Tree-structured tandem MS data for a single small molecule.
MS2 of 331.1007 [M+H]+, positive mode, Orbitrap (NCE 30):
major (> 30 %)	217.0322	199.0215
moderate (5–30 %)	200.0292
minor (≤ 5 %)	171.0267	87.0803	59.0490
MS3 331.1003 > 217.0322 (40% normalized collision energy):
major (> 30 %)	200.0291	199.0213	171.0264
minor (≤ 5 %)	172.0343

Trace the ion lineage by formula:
C18H19O4S+ -(C6H10O2)-> C12H9O2S+
Composition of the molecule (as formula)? C18H18O4S. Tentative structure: CCOC(=O)C(C)(C)Oc1cccc2c3ccccc3[s+]([O-])c12.
